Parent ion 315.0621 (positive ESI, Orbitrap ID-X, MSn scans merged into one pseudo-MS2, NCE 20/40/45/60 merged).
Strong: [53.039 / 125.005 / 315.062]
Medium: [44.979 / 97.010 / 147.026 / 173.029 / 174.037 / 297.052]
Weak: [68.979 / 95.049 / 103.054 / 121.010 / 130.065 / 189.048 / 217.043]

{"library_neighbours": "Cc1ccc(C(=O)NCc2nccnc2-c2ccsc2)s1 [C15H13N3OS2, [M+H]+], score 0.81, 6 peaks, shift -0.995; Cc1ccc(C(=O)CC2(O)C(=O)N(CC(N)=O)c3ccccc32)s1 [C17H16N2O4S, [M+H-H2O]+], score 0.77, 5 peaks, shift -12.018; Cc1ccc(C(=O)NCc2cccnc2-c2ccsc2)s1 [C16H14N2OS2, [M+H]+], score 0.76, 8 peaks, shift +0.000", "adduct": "[M+H]+", "neutral_mass": "314.0548", "formula": "C16H14N2OS2", "precursor_ion": "C16H15N2OS2+", "smiles": "Cc1ccc(C(=O)NCc2cncc(-c3cccs3)c2)s1"}
